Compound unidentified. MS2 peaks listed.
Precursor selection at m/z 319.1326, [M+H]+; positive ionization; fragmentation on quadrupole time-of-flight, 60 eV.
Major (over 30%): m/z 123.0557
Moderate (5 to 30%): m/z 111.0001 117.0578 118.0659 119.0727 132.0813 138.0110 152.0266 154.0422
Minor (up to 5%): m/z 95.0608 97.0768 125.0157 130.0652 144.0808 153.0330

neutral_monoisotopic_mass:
318.1247
What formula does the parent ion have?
C16H20ClN4O+
Major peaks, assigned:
132.0813 C9H10N+, 123.0557 C6H7N2O+, 117.0578 C8H7N+
Peak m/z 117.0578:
C8H7N+
What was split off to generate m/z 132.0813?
C7H10ClN3O
Informative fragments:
125.0157 = chlorobenzyl
Best-fit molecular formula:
C16H19ClN4O
What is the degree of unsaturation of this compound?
9
Groups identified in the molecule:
amide; aniline nitrogen; benzene ring; piperazine; pyrazole; aryl chloride
Structure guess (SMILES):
Cc1cc(C(=O)N2CCN(c3ccc(Cl)cc3)CC2)n(C)n1
